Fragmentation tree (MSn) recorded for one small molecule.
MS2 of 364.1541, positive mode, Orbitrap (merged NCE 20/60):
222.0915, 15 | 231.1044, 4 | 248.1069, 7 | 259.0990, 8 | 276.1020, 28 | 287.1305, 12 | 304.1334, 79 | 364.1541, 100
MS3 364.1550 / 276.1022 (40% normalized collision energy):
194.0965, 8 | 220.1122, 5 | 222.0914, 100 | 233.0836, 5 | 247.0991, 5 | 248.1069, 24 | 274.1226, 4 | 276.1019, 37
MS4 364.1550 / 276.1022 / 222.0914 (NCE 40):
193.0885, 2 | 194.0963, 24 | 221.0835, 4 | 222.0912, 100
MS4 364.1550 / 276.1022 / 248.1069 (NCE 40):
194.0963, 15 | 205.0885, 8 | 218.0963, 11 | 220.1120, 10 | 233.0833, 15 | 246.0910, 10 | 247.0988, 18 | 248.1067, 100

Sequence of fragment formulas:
C22H22NO4+, minus C4H8O2 gives C18H14NO2+, minus C3H2O gives C15H12NO+
C22H22NO4+, minus C4H8O2 gives C18H14NO2+, minus CO gives C17H14NO+
How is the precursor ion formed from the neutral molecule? [M+H]+. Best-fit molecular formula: C22H21NO4. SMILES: COC(=O)C(O)c1c(C)nc2ccccc2c1-c1ccc2c(c1)CCCO2.
